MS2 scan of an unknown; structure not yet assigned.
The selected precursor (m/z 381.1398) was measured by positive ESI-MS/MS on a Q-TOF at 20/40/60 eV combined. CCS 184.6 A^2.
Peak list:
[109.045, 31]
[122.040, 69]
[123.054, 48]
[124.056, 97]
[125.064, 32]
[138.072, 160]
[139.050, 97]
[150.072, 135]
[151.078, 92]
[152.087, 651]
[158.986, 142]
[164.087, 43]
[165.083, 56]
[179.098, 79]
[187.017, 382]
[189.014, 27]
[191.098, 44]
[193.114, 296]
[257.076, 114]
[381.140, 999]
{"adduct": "[M+H]+", "neutral_mass": "380.1318", "formula": "C17H21FN4O3S", "smiles": "CC1CN(S(=O)(=O)c2cnn3c2OCCC3)CCN1c1ccccc1F"}
